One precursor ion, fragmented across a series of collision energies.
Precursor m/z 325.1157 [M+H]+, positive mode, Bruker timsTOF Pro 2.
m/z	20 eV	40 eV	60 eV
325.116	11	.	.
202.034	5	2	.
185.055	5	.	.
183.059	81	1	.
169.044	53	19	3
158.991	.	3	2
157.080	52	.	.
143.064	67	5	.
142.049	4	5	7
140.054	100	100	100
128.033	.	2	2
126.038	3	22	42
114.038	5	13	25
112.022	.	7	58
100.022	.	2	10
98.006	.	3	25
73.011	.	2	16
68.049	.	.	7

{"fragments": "183.059 C8H11N2OS+; 169.044 C7H9N2OS+; 157.080 C7H13N2S+; 143.064 C6H11N2S+; 140.054 C7H10NS+; 126.038 C6H8NS+; 114.038 C5H8NS+; 112.022 C5H6NS+", "formula": "C14H20N4OS2", "smiles": "CCC(NC(=O)NCC(C)c1nccs1)c1nc(C)cs1"}
